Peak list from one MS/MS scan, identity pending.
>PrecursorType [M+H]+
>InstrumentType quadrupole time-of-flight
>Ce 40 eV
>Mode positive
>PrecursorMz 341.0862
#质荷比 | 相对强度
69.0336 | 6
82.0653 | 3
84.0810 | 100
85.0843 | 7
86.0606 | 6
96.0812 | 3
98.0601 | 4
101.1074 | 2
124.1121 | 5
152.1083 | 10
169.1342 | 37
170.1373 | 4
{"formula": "C15H21BrN2O2", "groups": "amide; primary amine; benzene ring; piperidine; aryl bromide", "smiles": "NC1CCCN(C(=O)CCCOc2ccccc2Br)C1"}
